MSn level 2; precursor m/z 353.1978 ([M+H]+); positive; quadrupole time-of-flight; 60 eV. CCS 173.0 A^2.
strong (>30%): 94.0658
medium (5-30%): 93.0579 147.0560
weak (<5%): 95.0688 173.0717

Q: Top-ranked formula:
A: C20H24N4O2
Q: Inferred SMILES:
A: CN(Cc1cccn1C)C(=O)C1CCN(c2nc3ccccc3o2)CC1
